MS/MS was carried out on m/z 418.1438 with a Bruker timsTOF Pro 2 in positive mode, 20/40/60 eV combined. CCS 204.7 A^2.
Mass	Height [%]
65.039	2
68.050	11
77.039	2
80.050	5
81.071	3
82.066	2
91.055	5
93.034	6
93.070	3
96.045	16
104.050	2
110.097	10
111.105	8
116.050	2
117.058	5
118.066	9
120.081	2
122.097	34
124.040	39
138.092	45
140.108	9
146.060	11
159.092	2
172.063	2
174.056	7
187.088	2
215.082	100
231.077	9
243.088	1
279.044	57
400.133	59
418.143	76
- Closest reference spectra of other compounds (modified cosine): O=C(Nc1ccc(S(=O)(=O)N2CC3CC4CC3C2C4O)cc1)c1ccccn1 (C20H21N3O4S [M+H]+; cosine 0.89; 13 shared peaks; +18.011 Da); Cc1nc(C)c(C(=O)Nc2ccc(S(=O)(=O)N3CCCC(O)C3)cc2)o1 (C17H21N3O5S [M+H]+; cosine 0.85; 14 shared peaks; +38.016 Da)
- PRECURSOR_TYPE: [M+H]+
- What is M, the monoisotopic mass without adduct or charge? 417.1358
- Candidate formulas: C20H23N3O5S (+1.6 ppm), C17H22ClF2N5O3 (-3.4 ppm), C14H25F2N3O7S (-3.8 ppm), C20H20FN3O6 (+7.0 ppm), C12H21F6N3O6 (+7.4 ppm); 166 CHNOPSFCl formulas within 10 ppm
- Which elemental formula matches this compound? C20H23N3O5S
- Inferred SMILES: Cc1nc(C)c(C(=O)Nc2ccc(S(=O)(=O)N3CC4CC5CC4C3C5O)cc2)o1
